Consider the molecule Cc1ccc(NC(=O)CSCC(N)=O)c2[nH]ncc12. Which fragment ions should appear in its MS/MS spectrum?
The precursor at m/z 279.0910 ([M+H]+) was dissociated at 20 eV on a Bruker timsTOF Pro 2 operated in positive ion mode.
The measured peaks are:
> 30 %: 148.087; 160.088; 234.070; 261.081; 262.065
5–30 %: 104.017; 220.054; 279.091
CCS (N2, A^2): 223.7
